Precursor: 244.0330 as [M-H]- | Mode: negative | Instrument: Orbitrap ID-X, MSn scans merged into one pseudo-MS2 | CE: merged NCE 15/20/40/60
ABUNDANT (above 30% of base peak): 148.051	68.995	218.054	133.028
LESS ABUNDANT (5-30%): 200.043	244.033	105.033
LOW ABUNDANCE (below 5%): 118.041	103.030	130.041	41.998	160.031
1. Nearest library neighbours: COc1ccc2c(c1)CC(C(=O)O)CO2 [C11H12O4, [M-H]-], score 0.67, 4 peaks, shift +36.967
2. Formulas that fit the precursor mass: C12H5F2N3O (+0.8 ppm), C7H17ClNO2PS (-1.4 ppm), C5H13FN3O3PS (+1.4 ppm), C9H6F3N3O2 (-3.8 ppm), C6H15NO5S2 (+4.5 ppm); 9 CHNOPSFCl formulas within 5 ppm
3. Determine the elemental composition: C9H6F3N3O2
4. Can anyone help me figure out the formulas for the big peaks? 200.043 C8H5F3N3-, 68.995 CF3-
5. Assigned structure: Cn1c(C(F)(F)F)nc2cncc(C(=O)O)c21
